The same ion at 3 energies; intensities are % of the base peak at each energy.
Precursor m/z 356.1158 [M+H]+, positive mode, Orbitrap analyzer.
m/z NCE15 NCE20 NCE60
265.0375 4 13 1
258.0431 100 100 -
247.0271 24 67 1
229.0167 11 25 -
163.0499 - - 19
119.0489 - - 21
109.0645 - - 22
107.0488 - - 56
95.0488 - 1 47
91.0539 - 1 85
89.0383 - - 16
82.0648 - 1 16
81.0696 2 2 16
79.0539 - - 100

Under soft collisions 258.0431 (C10H12NO5S+) leads; under hard collisions 79.0539 (C6H7+) leads.
Proposed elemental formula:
C16H21NO6S
Report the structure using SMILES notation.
COc1ccc(CC(=O)O)cc1S(=O)(=O)N1CCC2(CCO2)CC1
